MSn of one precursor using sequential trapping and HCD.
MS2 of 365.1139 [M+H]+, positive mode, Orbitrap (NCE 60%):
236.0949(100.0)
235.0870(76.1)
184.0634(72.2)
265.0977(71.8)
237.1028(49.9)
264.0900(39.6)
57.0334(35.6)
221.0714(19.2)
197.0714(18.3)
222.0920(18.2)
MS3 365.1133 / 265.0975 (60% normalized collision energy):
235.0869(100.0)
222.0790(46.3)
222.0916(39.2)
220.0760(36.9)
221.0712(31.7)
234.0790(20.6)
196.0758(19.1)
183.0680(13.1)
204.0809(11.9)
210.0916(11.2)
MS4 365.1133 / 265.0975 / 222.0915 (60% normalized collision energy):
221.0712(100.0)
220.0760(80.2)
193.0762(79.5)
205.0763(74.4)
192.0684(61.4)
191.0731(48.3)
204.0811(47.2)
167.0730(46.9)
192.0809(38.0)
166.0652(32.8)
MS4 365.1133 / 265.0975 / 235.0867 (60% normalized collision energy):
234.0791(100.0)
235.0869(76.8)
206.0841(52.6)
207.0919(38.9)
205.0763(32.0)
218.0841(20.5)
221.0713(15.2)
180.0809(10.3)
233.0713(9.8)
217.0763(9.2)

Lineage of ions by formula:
C20H17N2O5+, minus C4H4O3 gives C16H13N2O2+, minus CHNO gives C15H12NO+
C20H17N2O5+, minus C4H4O3 gives C16H13N2O2+, minus CH2O gives C15H11N2O+
Q: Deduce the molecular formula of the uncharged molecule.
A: C20H16N2O5
Q: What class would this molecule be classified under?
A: Alkaloids and derivatives > Camptothecins
Q: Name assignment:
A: 10-Hydroxycamptothecin
Q: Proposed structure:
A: CCC1(O)C(=O)OCc2c1cc1n(c2=O)Cc2cc3cc(O)ccc3nc2-1
Q: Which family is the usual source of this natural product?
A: Nyssaceae
